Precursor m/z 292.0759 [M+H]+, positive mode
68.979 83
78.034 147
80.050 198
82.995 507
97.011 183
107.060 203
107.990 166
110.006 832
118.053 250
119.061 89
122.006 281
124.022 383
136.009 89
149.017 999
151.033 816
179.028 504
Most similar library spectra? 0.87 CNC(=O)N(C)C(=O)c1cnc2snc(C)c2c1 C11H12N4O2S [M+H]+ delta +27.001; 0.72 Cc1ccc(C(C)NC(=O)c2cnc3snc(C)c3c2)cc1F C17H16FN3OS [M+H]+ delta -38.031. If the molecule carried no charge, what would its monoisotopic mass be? 291.0678. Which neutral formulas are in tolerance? C13H13N3O3S (+3.0 ppm), C10H12ClF2N5O (-4.2 ppm), C7H15F2N3O5S (-4.9 ppm), C9H17F3NO2PS (+5.7 ppm), C15H11F2NO3 (-7.1 ppm); 49 CHNOPSFCl formulas within 10 ppm. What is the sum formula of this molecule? C13H13N3O3S. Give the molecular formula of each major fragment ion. 179.028 C8H7N2OS+; 151.033 C7H7N2S+; 149.017 C7H5N2S+; 136.009 C6H4N2S+; 80.050 C5H6N+; 78.034 C5H4N+. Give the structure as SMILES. Cc1nsc2ncc(C(=O)N3CCC(C(=O)O)C3)cc12. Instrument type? Bruker timsTOF Pro 2. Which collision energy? 60 eV. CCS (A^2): 166.3.
